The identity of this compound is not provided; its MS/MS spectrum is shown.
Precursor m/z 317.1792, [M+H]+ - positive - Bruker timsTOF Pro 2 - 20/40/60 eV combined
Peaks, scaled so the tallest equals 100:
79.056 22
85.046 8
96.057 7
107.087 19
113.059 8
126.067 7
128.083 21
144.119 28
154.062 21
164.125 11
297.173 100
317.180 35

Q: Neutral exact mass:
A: 316.1711
Q: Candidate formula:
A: C14H22F2N4O2
Q: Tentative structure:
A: COc1nn(C)cc1NC(=O)NCCC1CCC(F)(F)CC1
